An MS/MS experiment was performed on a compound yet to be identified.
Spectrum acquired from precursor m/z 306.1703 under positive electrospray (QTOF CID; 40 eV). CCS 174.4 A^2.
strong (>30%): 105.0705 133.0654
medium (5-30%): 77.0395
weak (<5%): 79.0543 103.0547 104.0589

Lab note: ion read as [M+H]+, so M = 306.1703 - 1.0073 = 305.1630 Da.
Accurate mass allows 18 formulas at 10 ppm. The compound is C17H23NO4 (+1.0 ppm, 7 rings plus double bonds).
Formulas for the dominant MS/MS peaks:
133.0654 C9H9O+, loss of C8H15NO3
105.0705 C8H9+, loss of C9H15NO4
103.0547 C8H7+, loss of C9H17NO4
79.0543 C6H7+, loss of C11H17NO4
77.0395 C6H5+, loss of C11H19NO4; phenyl
Which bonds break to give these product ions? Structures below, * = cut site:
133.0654 *C(=O)c1cc(C)ccc1C
105.0705 *c1cc(C)ccc1C
103.0547 *c1cc(C)ccc1C
Note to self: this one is Cc1ccc(C)c(C(=O)NCC(C(=O)O)C2CCOCC2)c1, C17H23NO4.
